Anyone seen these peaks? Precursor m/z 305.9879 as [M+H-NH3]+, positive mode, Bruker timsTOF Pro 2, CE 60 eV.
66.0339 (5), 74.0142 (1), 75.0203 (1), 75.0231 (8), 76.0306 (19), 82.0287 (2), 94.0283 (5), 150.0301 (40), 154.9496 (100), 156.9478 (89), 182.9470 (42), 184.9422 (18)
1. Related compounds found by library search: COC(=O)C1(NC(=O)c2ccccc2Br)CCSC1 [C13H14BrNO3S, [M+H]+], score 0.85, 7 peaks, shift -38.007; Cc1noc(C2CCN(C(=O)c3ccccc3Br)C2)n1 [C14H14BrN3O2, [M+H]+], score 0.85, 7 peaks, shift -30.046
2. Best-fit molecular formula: C12H11BrN4O2
3. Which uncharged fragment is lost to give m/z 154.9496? C6H5N3O2
4. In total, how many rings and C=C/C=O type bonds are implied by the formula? 9
5. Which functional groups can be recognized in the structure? amide; benzene ring; pyrazole; aryl bromide
6. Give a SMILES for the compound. Cn1cc(C(N)=O)c(NC(=O)c2ccc(Br)cc2)n1
7. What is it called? 3-(4-bromobenzamido)-1-methyl-1H-pyrazole-4-carboxamide
